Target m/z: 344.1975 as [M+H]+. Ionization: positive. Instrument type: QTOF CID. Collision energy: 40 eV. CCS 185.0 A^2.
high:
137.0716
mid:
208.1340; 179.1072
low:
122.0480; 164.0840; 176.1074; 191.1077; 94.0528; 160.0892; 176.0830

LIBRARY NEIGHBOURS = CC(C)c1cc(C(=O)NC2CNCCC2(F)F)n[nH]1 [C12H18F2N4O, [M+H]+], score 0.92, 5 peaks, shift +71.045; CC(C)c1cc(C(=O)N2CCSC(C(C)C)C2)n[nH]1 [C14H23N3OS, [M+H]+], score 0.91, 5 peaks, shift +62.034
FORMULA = C19H25N3O3
PRECURSOR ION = C19H26N3O3+
FRAGMENTS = 208.1340 C12H18NO2+; 179.1072 C11H15O2+; 137.0716 C7H9N2O+; 122.0480 C6H6N2O+
SMILES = COc1cc2c(cc1OC)CCN(C(=O)c1cc(C(C)C)[nH]n1)CC2
